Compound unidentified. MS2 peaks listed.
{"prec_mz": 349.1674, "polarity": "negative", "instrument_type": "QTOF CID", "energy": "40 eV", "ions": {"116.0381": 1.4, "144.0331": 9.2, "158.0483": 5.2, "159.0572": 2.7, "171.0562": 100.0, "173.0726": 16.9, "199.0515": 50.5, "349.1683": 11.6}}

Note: [M-H]- assumed; M = 349.1674 + 1.0073 = 350.1747 Da.
Accurate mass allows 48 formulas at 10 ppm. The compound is C20H22N4O2 (+1.1 ppm, 12 rings plus double bonds).
Interpretation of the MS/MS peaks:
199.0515 C11H7N2O2-, loss of C9H14N2
173.0726 C10H9N2O-, loss of C10H12N2O
171.0562 C10H7N2O-, loss of C10H14N2O
158.0483 C9H6N2O-, loss of C11H15N2O
144.0331 C8H4N2O-, loss of C12H17N2O
Portions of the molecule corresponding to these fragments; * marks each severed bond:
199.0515 *C(=O)CCc1nc2ccccc2c(=O)[nH]1
173.0726 *CCc1nc2ccccc2c(=O)[nH]1
171.0562 *CCc1nc2ccccc2c(=O)[nH]1
158.0483 *Cc1nc2ccccc2c(=O)[nH]1
All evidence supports C20H22N4O2 with the connectivity CCCC(NC(=O)CCc1nc2ccccc2c(=O)[nH]1)c1ccccn1.
